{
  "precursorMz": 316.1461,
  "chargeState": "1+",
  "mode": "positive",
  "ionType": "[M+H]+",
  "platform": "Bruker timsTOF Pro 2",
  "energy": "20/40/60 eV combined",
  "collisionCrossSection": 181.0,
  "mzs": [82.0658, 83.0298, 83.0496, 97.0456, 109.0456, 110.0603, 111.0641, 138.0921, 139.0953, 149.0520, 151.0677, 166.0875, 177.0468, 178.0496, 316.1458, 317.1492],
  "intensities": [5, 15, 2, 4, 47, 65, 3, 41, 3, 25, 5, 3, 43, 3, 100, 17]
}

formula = C17H18FN3O2
smiles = CCc1noc(CC)c1Cc1nc(-c2ccc(C)c(F)c2)no1
